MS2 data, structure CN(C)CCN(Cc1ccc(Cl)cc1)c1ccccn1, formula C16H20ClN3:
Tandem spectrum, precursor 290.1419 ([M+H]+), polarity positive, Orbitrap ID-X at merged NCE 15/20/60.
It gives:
m/z,Intensity
245.0836,1.00
125.0149,0.73
119.0600,0.32
290.1419,0.12
120.0678,0.10
72.0804,0.04
